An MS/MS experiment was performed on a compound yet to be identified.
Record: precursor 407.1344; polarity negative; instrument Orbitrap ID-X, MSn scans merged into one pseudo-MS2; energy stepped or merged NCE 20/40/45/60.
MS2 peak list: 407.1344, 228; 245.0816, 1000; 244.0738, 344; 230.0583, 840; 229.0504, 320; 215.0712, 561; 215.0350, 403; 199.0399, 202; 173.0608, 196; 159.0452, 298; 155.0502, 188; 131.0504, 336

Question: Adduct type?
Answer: [M-H]-
Question: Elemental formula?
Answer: C20H24O9
Question: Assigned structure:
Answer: COc1cc(OC2OC(CO)C(O)C(O)C2O)cc2cc(C)c(C(C)=O)c(O)c12
Question: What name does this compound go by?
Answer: Tinnevellin glucoside
Question: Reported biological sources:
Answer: Senna alexandrina
